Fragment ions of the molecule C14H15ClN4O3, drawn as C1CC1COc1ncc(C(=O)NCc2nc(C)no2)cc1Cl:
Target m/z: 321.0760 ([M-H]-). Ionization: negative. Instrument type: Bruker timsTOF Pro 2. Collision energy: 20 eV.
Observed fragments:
Abundant [above 30% of base peak]: 237.044	181.989. Less abundant [5-30%]: 225.044	321.076	280.049. Low abundance [below 5%]: 145.040	280.060.
Ion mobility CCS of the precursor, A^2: 183.8
